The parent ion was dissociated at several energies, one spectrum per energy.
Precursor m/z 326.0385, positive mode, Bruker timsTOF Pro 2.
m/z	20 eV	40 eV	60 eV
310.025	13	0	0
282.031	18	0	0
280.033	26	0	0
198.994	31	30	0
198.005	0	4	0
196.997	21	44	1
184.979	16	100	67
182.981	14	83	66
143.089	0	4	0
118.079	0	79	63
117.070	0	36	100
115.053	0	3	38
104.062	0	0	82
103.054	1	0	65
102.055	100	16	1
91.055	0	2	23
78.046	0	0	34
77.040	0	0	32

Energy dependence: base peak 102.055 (C4H8NO2+) at low CE -> 117.070 (C9H9+) at high CE.
Adduct: [M+H]+
Fragments: 280.033 C13H15BrNO+; 196.997 C9H10Br+; 182.981 C8H8Br+; 118.079 C9H10+; 117.070 C9H9+; 115.053 C9H7+; 104.062 C8H8+; 103.054 C8H7+
Formula: C14H16BrNO3
Smiles: C(=O)(O)C1(NC(=O)CCc2ccc(Br)c(C)c2)CC1
Name: 1-[3-(4-bromo-3-methylphenyl)propanamido]cyclopropane-1-carboxylic acid
